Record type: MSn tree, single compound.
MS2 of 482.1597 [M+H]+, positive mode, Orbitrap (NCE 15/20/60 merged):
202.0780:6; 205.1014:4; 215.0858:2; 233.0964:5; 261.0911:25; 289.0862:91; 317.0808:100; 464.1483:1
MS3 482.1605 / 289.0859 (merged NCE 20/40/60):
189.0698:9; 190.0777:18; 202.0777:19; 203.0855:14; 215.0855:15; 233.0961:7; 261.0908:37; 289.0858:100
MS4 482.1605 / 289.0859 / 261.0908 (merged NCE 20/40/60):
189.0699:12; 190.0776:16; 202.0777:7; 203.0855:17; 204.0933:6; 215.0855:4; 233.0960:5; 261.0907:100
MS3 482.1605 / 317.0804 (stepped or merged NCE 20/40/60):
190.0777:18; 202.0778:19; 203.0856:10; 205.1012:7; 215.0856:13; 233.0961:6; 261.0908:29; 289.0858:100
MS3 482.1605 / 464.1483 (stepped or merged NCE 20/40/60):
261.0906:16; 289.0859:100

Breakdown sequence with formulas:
C29H24NO6+, minus C10H11NO3 gives C19H13O3+, minus CO gives C18H13O2+
C29H24NO6+, minus C9H11NO2 gives C20H13O4+
C29H24NO6+, minus H2O gives C29H22NO5+
1. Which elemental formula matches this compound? C29H23NO6
2. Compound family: Organic acids and derivatives > Carboxylic acids and derivatives
3. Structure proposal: Cc1c(CC(=O)NC(Cc2ccccc2)C(=O)O)c(=O)oc2cc3occ(-c4ccccc4)c3cc12
4. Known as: EiM07-29223
